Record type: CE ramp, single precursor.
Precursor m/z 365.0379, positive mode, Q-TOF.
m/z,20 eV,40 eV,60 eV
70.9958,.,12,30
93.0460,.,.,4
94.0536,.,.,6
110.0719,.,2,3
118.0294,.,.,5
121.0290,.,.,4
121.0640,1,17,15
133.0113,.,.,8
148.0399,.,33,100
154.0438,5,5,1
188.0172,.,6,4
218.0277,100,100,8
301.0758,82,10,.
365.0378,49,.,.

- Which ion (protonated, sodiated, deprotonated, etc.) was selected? [M+H]+
- So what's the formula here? C14H12N4O4S2
- Which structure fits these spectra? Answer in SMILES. Cn1ncnc1S(=O)(=O)Cc1csc(-c2ccc3c(c2)OCO3)n1
- Best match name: 5-{[2-(1,3-dioxaindan-5-yl)-1,3-thiazol-4-yl]methanesulfonyl}-1-methyl-1H-1,2,4-triazole
